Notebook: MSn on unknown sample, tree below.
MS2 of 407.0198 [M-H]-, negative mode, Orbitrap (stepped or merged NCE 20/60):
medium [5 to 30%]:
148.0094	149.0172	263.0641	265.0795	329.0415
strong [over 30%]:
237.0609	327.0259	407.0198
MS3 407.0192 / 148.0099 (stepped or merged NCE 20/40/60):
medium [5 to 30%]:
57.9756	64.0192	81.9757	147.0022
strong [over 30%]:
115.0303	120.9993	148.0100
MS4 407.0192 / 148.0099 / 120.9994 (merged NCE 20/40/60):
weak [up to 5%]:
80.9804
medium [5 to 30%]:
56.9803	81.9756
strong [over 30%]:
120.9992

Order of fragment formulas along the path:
C17H15N2O4S3-, minus C10H11O4S2 gives C7H4N2S-, minus CHN gives C6H3NS-
Question: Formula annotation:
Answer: C17H16N2O4S3
Question: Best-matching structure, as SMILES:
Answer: CS(=O)(=O)c1nc2ccc(NS(=O)(=O)c3ccc4c(c3)CCC4)cc2s1
